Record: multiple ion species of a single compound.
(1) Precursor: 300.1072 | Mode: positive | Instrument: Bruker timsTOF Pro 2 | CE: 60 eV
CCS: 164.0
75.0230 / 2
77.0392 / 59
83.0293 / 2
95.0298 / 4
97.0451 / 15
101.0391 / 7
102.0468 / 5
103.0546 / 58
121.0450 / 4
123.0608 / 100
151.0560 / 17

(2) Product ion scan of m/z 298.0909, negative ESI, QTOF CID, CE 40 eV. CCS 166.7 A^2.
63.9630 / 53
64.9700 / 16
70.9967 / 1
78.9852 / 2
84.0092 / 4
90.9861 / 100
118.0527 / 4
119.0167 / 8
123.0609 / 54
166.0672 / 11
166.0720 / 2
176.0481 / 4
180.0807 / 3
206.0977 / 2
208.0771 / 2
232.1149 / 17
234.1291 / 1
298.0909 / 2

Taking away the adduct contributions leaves 299.0999 from 300.1072 as [M+H]+, 299.0982 from 298.0909 as [M-H]-.
1. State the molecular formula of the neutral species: C14H18FNO3S
2. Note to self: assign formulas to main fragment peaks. from the [M+H]+ precursor, 151.0560 C9H8FO+; 123.0608 C8H8F+; 103.0546 C8H7+; 102.0468 C8H6+; 101.0391 C8H5+
3. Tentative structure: Cc1cc(F)cc(C)c1C(=O)NCC1CCCS1(=O)=O
